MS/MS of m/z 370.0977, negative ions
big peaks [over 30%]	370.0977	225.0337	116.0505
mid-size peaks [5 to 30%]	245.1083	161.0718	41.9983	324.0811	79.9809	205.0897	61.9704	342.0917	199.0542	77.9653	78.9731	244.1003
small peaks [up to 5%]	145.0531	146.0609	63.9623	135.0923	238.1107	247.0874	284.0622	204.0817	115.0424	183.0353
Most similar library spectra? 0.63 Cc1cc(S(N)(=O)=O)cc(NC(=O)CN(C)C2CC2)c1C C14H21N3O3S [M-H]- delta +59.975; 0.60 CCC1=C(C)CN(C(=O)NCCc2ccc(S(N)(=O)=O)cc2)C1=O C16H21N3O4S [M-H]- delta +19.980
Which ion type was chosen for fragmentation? [M-H]-
Neutral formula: C17H17N5O3S
Fragment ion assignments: 225.0337 C9H9N2O3S-, 116.0505 C8H6N-, 41.9983 CNO-
Functional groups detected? amide; sulfonamide; benzene ring
Proposed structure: Cc1cc(S(N)(=O)=O)cc(NC(=O)c2cccc(-n3ccnn3)c2)c1C
Instrument: Orbitrap ID-X, MSn scans merged into one pseudo-MS2
CE: merged NCE 20/40/45/60
